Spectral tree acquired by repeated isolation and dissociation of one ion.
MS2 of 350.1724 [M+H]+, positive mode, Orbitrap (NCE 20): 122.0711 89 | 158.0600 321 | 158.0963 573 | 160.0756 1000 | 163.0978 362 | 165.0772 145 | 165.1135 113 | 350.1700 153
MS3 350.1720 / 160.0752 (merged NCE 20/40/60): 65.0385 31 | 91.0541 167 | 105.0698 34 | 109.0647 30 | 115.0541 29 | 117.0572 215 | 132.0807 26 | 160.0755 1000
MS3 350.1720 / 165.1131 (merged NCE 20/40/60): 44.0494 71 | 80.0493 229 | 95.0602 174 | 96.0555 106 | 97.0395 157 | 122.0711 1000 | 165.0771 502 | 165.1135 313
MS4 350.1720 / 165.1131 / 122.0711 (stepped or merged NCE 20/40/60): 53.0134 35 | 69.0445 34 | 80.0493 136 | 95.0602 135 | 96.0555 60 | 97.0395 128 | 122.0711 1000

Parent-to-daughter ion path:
C18H20N7O+, minus C10H7N3O gives C8H13N4+, minus C2H5N gives C6H8N3+
{"formula": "C18H19N7O", "smiles": "c1cc(C)ccc1-n1cc(C(=O)N2CCN(c3ncccn3)CC2)nn1"}
